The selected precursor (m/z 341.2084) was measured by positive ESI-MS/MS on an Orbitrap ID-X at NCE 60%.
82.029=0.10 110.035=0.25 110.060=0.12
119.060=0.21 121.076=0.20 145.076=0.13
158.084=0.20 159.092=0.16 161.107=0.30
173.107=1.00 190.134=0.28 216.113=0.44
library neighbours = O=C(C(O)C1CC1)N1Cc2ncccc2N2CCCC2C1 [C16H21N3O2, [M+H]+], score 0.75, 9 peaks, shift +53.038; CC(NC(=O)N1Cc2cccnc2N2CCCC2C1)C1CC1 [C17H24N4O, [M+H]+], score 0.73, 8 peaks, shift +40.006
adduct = [M+H]+
neutral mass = 340.2012
candidate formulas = C18H24N6O (-0.1 ppm), C16H33ClO5 (-1.6 ppm), C13H24F4N6 (+3.7 ppm); 18 CHNOPSFCl formulas within 5 ppm
formula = C18H24N6O
precursor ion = C18H25N6O+
fragments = 216.113 C12H14N3O+, 190.134 C11H16N3+, 173.107 C11H13N2+, 161.107 C10H13N2+, 158.084 C10H10N2+, 121.076 C7H9N2+, 119.060 C7H7N2+, 110.035 C4H4N3O+
smiles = C(C)(C)n1cc(NC(=O)N2Cc3ncccc3N3CCCC3C2)cn1
